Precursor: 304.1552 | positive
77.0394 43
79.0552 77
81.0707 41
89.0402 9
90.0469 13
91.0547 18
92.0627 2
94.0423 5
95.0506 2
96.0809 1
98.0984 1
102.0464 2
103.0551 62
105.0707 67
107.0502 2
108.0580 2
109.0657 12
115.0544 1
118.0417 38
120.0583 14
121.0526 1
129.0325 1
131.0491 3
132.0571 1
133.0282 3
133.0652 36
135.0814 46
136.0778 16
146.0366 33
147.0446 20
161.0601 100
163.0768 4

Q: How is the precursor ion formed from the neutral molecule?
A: [M+H]+
Q: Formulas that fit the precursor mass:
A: C17H21NO4 (+2.9 ppm), C11H23F2NO6 (-4.7 ppm), C10H18FN7O3 (+7.9 ppm), C7H23Cl2N9 (+8.5 ppm), C12H19F2N5O2 (-9.1 ppm); 23 CHNOPSFCl formulas within 10 ppm
Q: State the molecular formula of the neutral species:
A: C17H21NO4
Q: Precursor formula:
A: C17H22NO4+
Q: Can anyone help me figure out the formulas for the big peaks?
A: 161.0601 C10H9O2+, 135.0814 C9H11O+, 105.0707 C8H9+, 103.0551 C8H7+, 79.0552 C6H7+
Q: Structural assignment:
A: COc1ccc2c(CC(=O)NC3CCC(O)CC3)coc2c1
Q: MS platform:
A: Bruker timsTOF Pro 2
Q: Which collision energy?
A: 60 eV
Q: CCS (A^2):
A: 175.8
